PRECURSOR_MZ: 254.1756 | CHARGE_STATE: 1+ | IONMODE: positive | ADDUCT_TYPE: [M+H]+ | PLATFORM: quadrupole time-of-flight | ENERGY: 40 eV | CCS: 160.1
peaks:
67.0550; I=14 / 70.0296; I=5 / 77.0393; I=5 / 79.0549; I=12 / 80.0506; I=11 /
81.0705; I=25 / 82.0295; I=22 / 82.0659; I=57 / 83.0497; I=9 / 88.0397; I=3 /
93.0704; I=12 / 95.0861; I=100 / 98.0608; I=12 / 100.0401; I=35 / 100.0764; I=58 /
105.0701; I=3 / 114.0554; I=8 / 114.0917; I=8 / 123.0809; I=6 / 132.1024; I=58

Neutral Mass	253.1678
Precursor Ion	C14H24NO3+
Fragments	132.1024 C6H14NO2+, 100.0764 C5H10NO+, 100.0401 C4H6NO2+, 95.0861 C7H11+, 82.0659 C5H8N+
Formula	C14H23NO3
Rdbe	4
Groups	amide; alcohol; methoxy; pyrrolidine
Smiles	COC1CC(CO)N(C(=O)CC2=CCCCC2)C1
